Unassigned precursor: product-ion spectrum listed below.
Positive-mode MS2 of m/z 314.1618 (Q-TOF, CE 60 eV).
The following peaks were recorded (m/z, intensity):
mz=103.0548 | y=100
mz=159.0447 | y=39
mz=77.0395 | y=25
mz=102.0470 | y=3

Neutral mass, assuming [M+H]+: 314.1618 - 1.0073 = 313.1545 Da.
28 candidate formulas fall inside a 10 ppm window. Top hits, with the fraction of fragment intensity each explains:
C13H20FN5O3 -1.6 ppm, 100%
C16H19N5O2 +2.1 ppm, 100%
C11H20ClN9 +4.8 ppm, 100%
C15H23NO6 +6.3 ppm, 77%
C11H17F2N9 -9.5 ppm, 77%
The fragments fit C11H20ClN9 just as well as C16H19N5O2, but the true formula is C16H19N5O2 (+2.1 ppm, RDBE 10).
Explaining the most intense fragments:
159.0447 C10H7O2+, loss of C6H13N5
103.0548 C8H7+, loss of C8H13N5O2
102.0470 C8H6+, loss of C8H14N5O2
77.0395 C6H5+, loss of C10H15N5O2; phenyl
Confirmed: CCN(CC(C)c1nn[nH]n1)C(=O)c1cc2cccc(C)c2o1 (C16H19N5O2).
